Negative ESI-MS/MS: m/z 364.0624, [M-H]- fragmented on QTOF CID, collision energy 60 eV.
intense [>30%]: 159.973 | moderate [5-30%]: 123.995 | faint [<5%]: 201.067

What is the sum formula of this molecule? C17H17Cl2N3O2. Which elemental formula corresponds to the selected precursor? C17H16Cl2N3O2-. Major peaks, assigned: 159.973 C6H4Cl2N-; 123.995 C6H3ClN-. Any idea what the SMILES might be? O=C(Nc1ccc(Cl)cc1Cl)C1CCCCN1C(=O)c1cc[nH]c1. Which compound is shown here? N-(2,4-dichlorophenyl)-1-(1H-pyrrole-3-carbonyl)piperidine-2-carboxamide.
